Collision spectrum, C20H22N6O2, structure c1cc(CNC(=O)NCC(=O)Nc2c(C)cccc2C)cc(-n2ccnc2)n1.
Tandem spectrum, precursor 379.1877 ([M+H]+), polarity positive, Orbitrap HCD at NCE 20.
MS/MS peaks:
> 30 %: [379.1876 [C20H23N6O2+]; 201.0771 [C10H9N4O+]]
5–30 %: [179.1180 [C10H15N2O+]; 122.0964 [C8H12N+]]
≤ 5 %: [258.0986 [C12H12N5O2+]; 256.1449; 230.1038 [C11H12N5O+]; 175.0980 [C9H11N4+]]
